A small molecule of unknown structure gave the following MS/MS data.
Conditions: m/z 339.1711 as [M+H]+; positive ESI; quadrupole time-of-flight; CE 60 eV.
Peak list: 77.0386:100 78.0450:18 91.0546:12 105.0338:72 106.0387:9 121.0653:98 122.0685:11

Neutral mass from [M+H]+: 339.1711 - 1.0073 = 338.1638 Da.
Candidate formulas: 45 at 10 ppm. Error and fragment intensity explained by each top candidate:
C17H23FN2O4 -1.1 ppm, 100%
C20H22N2O3 +2.3 ppm, 100%
C14H23N6O2P +5.4 ppm, 100%
C13H19FN8O2 +6.9 ppm, 100%
C17H26N2O3S -7.7 ppm, 100%
Equal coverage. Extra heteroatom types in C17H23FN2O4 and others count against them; C20H22N2O3 stands (+2.3 ppm, RDBE 11).
Fragment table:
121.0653 C8H9O+, loss of C12H14N2O2; methoxybenzyl
105.0338 C7H5O+, loss of C13H18N2O2; benzoyl
91.0546 C7H7+, loss of C13H16N2O3; benzyl/tropylium
77.0386 C6H5+, loss of C14H18N2O3; phenyl
Product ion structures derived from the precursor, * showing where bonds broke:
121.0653 *Cc1ccc(OC)cc1
105.0338 *C(=O)c1ccccc1
91.0546 *Cc1ccc(*)cc1
77.0386 *c1ccccc1
Compound: COc1ccc(CC(=O)N2CCN(C(=O)c3ccccc3)CC2)cc1; Formula: C20H22N2O3
